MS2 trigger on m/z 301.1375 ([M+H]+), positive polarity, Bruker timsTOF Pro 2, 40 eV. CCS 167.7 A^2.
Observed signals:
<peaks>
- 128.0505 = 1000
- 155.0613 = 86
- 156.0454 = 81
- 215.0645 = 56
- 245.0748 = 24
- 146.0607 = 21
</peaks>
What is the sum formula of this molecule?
C17H20N2OS
Compound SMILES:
c1(C(=O)N2CCSC(C)(C)CC2)ccc2ccccc2n1
